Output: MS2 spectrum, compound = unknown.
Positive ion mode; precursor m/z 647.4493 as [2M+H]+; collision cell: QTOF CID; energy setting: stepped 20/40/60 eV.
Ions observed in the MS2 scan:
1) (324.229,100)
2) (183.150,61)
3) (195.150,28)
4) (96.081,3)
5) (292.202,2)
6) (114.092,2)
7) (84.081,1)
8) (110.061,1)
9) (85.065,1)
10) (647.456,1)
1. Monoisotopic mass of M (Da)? 323.2209
2. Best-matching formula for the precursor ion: C34H59N6O6+
3. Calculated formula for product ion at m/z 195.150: C11H19N2O+
4. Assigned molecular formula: C17H29N3O3
5. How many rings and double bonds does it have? 5
6. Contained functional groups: amide, lactam, methoxy, secondary amine, piperidine
7. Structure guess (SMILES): COC1(C(=O)N2CCCC(N3CCCCC3=O)C2)CCNCC1
